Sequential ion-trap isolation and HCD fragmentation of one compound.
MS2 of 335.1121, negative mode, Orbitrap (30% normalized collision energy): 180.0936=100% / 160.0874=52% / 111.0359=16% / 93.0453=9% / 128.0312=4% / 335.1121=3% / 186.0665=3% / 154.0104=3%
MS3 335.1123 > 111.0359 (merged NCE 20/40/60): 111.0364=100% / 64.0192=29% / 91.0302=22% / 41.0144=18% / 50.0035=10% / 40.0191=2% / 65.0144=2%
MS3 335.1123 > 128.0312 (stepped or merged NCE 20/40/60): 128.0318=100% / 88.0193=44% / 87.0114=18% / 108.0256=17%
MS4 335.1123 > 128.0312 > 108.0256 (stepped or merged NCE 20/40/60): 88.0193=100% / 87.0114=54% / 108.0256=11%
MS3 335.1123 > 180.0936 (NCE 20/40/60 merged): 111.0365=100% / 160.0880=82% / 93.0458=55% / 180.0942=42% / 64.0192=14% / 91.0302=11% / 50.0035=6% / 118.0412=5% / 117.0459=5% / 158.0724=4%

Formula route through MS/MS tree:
C16H14F3N4O- -(C11H10F2N2O)-> C5H4FN2-
C16H14F3N4O- -(C10H10FN3O)-> C6H4F2N- -(FH)-> C6H3FN-
C16H14F3N4O- -(C7H3F2NO)-> C9H11FN3-
Which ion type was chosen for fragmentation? [M-H]-. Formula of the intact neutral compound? C16H15F3N4O. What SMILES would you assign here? O=C(Nc1cc(F)cc(F)c1)N1CCN(c2ncccc2F)CC1.
